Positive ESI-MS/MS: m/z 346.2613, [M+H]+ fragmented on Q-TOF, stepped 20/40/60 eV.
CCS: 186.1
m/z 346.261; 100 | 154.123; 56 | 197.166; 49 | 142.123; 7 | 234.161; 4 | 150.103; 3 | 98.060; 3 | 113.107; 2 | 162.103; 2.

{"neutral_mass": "345.2529", "candidate_formulas": "C19H31N5O (+3.4 ppm), C19H39NS2 (+4.7 ppm), C18H35NO5 (+7.2 ppm); 8 CHNOPSFCl formulas within 10 ppm", "formula": "C19H31N5O", "fragments": "197.166 C11H21N2O+, 154.123 C9H16NO+, 150.103 C8H12N3+, 142.123 C8H16NO+", "rdbe": "7", "smiles": "C1(c2nnc(CN3CCCN(C(=O)C(C)(C)C)CC3)n2C2CC2)CC1"}
